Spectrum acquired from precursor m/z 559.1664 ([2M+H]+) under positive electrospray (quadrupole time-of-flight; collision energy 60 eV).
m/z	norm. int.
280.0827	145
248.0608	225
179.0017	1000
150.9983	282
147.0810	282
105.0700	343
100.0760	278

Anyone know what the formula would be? C11H13N5O2S. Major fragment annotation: 248.0608 C10H10N5OS+, 179.0017 C6H3N4OS+, 100.0760 C5H10NO+. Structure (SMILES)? COC1CCN(C(=O)c2csc(-c3nnc[nH]3)n2)C1.
